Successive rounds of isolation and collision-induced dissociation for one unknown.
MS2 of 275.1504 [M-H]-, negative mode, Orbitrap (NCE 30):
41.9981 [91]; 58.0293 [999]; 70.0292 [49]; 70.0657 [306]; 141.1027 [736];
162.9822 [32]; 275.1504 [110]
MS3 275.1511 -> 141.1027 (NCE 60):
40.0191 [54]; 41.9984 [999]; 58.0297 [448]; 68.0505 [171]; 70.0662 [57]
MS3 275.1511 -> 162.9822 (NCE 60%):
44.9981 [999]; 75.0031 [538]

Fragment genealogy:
C14H19N4O2- -(C7H6N2O)-> C7H13N2O-
{"formula": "C14H20N4O2", "smiles": "CC(=O)N1CCCN(C(=O)Nc2ccncc2C)CC1"}
